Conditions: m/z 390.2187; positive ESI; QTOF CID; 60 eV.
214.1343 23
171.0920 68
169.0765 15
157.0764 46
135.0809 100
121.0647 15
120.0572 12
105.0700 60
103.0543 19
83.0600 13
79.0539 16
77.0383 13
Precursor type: [M+H]+. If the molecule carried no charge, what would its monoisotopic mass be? 389.2103. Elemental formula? C24H27N3O2. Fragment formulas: 214.1343 C13H16N3+; 171.0920 C11H11N2+; 157.0764 C10H9N2+; 135.0809 C9H11O+; 105.0700 C8H9+. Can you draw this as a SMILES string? c1ncc2ccccc2c1N1CCN(C(=O)CC(C)c2cccc(OC)c2)CC1.
